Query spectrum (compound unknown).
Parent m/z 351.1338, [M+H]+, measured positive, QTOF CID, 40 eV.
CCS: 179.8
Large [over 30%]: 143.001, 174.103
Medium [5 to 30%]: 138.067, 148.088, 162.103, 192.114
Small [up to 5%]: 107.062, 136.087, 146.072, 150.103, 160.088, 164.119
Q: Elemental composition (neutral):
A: C15H19ClN6O2
Q: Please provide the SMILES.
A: Cn1cc(Cl)c(C(=O)NCC2CCC(c3nc(C4CC4)n[nH]3)O2)n1
